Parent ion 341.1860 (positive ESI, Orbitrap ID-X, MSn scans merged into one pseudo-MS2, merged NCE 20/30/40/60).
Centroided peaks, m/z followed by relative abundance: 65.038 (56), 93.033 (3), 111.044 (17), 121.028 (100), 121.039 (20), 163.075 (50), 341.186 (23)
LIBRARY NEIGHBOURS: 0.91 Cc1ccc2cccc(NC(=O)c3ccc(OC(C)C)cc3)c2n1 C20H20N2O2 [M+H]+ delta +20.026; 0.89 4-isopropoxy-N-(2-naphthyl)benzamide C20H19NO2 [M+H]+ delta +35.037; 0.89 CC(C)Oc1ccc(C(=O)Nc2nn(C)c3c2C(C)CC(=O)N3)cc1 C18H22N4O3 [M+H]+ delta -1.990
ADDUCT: [M+H]+
NEUTRAL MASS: 340.1787
FORMULA: C20H24N2O3
FRAGMENTS: 163.075 C10H11O2+; 121.028 C7H5O2+; 93.033 C6H5O+; 65.038 C5H5+
GROUPS: amide; aniline nitrogen; benzene ring; morpholine
SMILES: CC(C)Oc1ccc(C(=O)Nc2ccccc2N2CCOCC2)cc1
